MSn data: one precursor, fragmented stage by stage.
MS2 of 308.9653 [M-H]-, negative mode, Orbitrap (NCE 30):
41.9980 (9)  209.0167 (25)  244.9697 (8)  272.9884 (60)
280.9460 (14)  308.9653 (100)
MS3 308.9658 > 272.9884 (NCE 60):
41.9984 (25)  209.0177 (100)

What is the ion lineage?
C13H7Cl2N2OS- -(ClH)-> C13H6ClN2OS-
formula	C13H8Cl2N2OS
smiles	O=C1CN=C(c2ccccc2Cl)c2cc(Cl)sc2N1
